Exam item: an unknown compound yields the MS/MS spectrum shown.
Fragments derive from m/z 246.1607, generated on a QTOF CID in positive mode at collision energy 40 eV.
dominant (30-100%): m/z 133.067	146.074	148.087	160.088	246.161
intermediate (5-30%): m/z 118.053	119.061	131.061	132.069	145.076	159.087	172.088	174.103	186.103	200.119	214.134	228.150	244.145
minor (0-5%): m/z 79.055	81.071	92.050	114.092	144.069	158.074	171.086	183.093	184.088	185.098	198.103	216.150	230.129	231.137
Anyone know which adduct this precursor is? [M+H]+. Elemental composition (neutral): C14H19N3O. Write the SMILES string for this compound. Cn1c(N2CCC(CO)CC2)nc2ccccc21.
